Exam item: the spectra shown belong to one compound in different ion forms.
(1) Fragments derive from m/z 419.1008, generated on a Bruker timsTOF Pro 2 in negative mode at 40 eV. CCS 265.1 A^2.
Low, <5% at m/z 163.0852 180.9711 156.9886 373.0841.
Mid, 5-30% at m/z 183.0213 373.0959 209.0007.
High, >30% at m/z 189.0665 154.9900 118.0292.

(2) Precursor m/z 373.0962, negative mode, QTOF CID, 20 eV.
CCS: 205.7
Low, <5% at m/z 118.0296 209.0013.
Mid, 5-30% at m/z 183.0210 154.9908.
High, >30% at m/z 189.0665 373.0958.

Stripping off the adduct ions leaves 374.1026 from 419.1008 as [M+HCOO]-; 374.1035 from 373.0962 as [M-H]-.
{"formula": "C19H19ClN2O4", "fragments": "from the [M-H]- precursor, 189.0665 C10H9N2O2-, 183.0210 C9H8ClO2-, 154.9908 C7H4ClO2-, 118.0296 C7H4NO-", "smiles": "CCNC(=O)c1cccc(NC(=O)Cc2cc(Cl)c3c(c2)OCCO3)c1"}
